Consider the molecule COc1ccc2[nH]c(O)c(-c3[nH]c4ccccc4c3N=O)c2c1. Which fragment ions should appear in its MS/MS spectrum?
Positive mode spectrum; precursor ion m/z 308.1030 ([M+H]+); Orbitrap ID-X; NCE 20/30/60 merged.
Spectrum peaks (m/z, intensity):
- big peaks (above 30% of base peak): 260.0822 [C16H10N3O+] / 308.1040 [C17H14N3O3+]
- mid-size peaks (5-30%): 291.1008 [C17H13N3O2+] / 248.0820 [C15H10N3O+] / 275.0691 [C16H9N3O2+] / 276.0767 [C16H10N3O2+] / 290.0923 [C17H12N3O2+] / 205.0761 / 232.0880 [C15H10N3+]
